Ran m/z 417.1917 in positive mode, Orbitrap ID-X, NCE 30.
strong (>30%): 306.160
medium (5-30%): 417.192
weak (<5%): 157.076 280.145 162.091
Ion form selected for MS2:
[M+H]+
What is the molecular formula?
C24H24N4O3
Assign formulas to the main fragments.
306.160 C19H20N3O+
Q: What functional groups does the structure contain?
amide, benzene ring, furan, imidazole
Structure, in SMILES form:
CCN(C(=O)Cn1c(C(C)NC(=O)c2ccco2)nc2ccccc21)c1ccccc1
